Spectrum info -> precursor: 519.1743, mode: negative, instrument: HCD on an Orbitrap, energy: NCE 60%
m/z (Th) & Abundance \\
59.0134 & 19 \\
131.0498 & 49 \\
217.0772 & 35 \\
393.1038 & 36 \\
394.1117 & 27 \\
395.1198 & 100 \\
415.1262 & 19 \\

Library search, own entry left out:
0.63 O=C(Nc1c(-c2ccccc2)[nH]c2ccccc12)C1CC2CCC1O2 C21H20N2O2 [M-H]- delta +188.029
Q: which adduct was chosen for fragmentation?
[M-H]-
Monoisotopic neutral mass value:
520.1821
Which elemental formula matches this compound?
C26H27F3N2O6
Can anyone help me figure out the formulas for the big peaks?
131.0498 C9H7O-, 59.0134 C2H3O2-
Calculate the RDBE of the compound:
13
Can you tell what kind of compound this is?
Indoles and derivatives / N-alkylindoles
Substructure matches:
amide; alcohol; benzene ring; indole; aryl fluoride
Identify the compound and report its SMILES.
CC(C)(CO)c1cc2cc(NC(=O)C3(c4ccc5c(c4)OC(F)(F)O5)CC3)c(F)cc2n1CC(O)CO
Name:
Tezacaftor
